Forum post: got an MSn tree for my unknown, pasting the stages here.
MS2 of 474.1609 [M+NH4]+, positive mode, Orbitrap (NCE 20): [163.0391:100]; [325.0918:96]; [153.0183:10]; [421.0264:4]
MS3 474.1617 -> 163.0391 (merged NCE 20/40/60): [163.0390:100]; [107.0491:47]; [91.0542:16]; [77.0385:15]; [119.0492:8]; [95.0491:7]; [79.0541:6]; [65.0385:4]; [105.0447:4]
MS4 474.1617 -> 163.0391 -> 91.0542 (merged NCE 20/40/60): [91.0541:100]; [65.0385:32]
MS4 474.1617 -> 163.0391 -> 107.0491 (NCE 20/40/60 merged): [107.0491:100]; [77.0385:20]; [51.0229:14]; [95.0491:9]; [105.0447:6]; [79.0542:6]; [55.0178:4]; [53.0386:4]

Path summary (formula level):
C20H28NO12+ -(C11H21NO9)-> C9H7O3+ -(C2O2)-> C7H7O+
- What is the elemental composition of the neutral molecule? C20H24O12
- So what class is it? Coumarin glycosides
- Canonical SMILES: O=c1ccc2ccc(OC3OC(COC4OCC(O)(CO)C4O)C(O)C(O)C3O)cc2o1
- Compound: apiosylskimmin
- Organism(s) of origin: Phlojodicarpus villosus, Angelica pubescens, Angelica decursiva
